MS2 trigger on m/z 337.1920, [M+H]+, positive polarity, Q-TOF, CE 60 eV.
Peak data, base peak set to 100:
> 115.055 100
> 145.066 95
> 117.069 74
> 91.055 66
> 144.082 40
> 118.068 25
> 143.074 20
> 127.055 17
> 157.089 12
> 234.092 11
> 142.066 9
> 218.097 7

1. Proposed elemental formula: C21H24N2O2
2. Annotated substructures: tertiary amine, aniline nitrogen, benzene ring, morpholine
3. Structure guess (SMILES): C1=C(CNc2ccccc2CN2CCOCC2)COc2ccccc21
